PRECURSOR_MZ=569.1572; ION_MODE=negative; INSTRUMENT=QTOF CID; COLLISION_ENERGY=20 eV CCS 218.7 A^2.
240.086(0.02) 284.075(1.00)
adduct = [2M-H]-
neutral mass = 285.0824
formula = C10H14F3NO5
fragments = 284.075 C10H13F3NO5-
rdbe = 3
smiles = O=C(O)CC1COCCN1C(=O)COCC(F)(F)F
